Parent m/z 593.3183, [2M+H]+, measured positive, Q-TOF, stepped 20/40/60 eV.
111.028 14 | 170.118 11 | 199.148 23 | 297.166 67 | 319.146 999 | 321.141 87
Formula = C15H24N2O2S
Smiles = COCC1CCCN(C(=O)NCc2ccc(C)s2)CC1
